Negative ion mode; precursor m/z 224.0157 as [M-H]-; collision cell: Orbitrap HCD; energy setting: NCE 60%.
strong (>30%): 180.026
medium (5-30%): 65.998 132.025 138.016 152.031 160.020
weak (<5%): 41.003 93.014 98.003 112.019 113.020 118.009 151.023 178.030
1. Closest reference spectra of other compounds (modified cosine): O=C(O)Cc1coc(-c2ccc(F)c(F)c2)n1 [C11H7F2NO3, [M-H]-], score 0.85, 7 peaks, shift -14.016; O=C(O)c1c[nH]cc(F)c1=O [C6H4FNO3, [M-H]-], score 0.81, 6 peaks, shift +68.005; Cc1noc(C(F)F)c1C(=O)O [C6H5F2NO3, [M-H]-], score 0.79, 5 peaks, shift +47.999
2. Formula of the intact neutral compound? C10H5F2NO3
3. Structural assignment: O=C(O)c1c[nH]c2cc(F)c(F)cc2c1=O
